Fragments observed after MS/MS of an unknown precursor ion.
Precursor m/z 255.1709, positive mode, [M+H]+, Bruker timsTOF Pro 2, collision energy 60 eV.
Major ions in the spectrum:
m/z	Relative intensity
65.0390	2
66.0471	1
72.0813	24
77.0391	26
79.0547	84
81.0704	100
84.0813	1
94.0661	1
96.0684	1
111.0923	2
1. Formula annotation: C13H22N2O3
2. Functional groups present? amide; lactam; alcohol
3. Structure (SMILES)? CC1(C)CNC(=O)C1NC(=O)C1CCC(O)CC1
